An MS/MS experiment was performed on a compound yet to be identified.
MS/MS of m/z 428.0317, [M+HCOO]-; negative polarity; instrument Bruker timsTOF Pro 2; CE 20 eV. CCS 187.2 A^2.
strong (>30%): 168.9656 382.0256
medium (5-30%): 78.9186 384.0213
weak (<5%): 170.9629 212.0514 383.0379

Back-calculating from [M+HCOO]-, 428.0317 - 44.9982 yields a neutral mass of 383.0335 Da.
Elemental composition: C17H16BrF2NO2, +0.7 ppm, RDBE 9.
Reading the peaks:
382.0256 C17H15BrF2NO2-, loss of formic acid from the adduct (CH2O2)
168.9656 C7H6Br-, loss of C11H11F2NO4
78.9186 Br-, loss of C18H17F2NO4; bromide
Which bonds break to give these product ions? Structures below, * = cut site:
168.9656 *Cc1ccc(Br)cc1
The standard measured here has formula C17H16BrF2NO2 and structure CC(NC(=O)Cc1ccc(Br)cc1)c1cccc(OC(F)F)c1.
